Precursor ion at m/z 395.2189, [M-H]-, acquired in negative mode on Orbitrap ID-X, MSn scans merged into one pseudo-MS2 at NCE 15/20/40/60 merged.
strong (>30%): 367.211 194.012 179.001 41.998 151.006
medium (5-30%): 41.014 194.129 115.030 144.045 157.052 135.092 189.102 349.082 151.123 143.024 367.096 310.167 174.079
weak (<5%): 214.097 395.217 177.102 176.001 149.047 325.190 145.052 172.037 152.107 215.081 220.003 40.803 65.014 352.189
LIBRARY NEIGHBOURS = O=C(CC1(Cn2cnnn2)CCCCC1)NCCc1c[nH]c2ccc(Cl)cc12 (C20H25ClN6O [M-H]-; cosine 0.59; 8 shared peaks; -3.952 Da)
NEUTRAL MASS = 396.2274
FORMULA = C21H28N6O2
CLASS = Indoles and derivatives / Indoles
SMILES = COc1ccc2[nH]cc(CCNC(=O)CC3(Cn4cnnn4)CCCCC3)c2c1
